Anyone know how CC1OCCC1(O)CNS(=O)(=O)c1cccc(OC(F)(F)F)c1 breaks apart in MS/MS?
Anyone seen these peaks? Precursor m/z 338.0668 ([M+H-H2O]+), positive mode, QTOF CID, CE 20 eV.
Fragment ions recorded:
85.065=21 [C5H9O+]|97.065=100 [C6H9O+]|161.021=4 [C7H4F3O+]|189.027=5|224.983=58 [C7H4F3O3S+]|254.009=85 [C8H7F3NO3S+]|294.040=8 [C11H11F3NO3S+]|338.067=3 [C13H15F3NO4S+]
